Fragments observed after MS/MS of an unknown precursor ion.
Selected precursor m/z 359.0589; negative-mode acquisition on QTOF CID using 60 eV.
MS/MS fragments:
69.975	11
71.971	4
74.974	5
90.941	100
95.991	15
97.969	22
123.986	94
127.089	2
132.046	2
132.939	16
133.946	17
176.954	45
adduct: [M-H]-
neutral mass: 360.0659
precursor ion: C13H16ClN4O4S-
fragments: 176.954 C4H2ClN2O2S-; 133.946 C3HClNOS-; 132.939 C3ClNOS-; 97.969 C3NOS-; 69.975 C2NS-
formula: C13H17ClN4O4S
rdbe: 7
groups: amide, phenol, piperazine, aryl chloride
smiles: CC(=O)N1CCN(C(=O)CCNC(=O)c2snc(O)c2Cl)CC1
